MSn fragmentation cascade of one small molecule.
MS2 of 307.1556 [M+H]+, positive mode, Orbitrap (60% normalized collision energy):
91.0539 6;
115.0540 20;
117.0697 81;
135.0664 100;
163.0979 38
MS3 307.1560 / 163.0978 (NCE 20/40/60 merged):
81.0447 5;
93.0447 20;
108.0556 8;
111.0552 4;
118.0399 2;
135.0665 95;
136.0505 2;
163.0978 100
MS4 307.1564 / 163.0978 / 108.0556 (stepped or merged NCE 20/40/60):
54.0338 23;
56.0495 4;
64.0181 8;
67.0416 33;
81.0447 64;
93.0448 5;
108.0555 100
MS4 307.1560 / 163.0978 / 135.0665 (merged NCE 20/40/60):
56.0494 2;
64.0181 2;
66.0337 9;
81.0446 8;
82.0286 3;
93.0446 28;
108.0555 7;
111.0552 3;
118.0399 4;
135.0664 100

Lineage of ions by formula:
C18H19N4O+, minus C10H8O gives C8H11N4+, minus C3H5N gives C5H6N3+
C18H19N4O+, minus C10H8O gives C8H11N4+, minus C2H4 gives C6H7N4+
formula	C18H18N4O
smiles	CCn1c(NC(=O)C2Cc3ccccc3C2)nc2cccnc21
